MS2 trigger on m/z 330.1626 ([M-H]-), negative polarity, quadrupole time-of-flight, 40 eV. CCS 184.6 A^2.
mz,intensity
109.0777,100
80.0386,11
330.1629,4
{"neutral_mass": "331.1696", "candidate_formulas": "C18H22FN3O2 (+0.8 ppm), C10H27ClFN7S (-6.8 ppm), C11H27F2N5S2 (+6.9 ppm); 34 CHNOPSFCl formulas within 10 ppm", "formula": "C18H22FN3O2", "smiles": "CCCc1[nH]ncc1C(=O)NCC1CCOC1c1ccc(F)cc1"}
